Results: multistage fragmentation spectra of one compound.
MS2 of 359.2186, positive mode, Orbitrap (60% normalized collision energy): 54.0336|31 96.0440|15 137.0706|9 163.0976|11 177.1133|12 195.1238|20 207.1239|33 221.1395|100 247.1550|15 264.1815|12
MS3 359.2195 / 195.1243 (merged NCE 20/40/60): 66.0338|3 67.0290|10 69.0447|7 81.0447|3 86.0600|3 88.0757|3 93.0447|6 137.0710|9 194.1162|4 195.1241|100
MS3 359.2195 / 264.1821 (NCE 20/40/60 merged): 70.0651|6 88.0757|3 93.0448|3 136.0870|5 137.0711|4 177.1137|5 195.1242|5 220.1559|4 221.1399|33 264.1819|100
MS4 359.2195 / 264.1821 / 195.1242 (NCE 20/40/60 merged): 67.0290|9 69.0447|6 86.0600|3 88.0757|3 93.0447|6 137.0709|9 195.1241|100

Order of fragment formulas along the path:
C18H27N6O2+, minus C9H12N2O gives C9H15N4O+
C18H27N6O2+, minus C5H5NO gives C13H22N5O+, minus C4H7N gives C9H15N4O+
Adduct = [M+H]+
Formula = C18H26N6O2
Name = 4-(2-methyl-6-{4-[(5-methyl-1,2-oxazol-4-yl)methyl]piperazin-1-yl}pyrimidin-4-yl)morpholine
Smiles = N1(Cc2cnoc2C)CCN(c2cc(N3CCOCC3)nc(C)n2)CC1
